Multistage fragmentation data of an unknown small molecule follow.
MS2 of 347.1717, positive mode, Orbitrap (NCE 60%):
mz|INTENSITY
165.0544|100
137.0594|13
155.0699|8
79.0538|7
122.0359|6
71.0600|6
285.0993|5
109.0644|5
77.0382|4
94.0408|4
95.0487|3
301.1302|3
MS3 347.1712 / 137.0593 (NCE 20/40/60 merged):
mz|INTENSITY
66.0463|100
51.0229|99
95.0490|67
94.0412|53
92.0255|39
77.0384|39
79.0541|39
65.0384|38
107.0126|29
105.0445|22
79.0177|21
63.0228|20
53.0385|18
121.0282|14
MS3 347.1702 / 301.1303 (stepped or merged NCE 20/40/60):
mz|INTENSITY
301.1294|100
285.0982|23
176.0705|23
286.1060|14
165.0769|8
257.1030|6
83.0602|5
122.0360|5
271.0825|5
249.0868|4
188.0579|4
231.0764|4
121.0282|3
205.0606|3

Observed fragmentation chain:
C17H23N4O4+, minus C9H14N4O2 gives C8H9O2+
C17H23N4O4+, minus C2H6O gives C15H17N4O3+
adduct	[M+H]+
formula	C17H22N4O4
smiles	CCOc1ncc(NC(=O)c2ccc(OC)c(OC)c2)c(N(C)C)n1
